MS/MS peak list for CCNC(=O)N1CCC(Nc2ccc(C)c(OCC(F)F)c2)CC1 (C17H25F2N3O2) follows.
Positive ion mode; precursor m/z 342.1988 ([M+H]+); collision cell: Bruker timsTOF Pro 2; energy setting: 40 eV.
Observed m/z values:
84.081 0.66 C5H10N+
110.060 0.06 C6H8NO+
198.073 0.19 C10H10F2NO+
213.097 0.28 C11H13F2NO+
226.105 0.20 C12H14F2NO+
252.119 0.06 C14H16F2NO+
268.115 0.04 C14H16F2NO2+
269.110 1.00 C13H15F2N2O2+
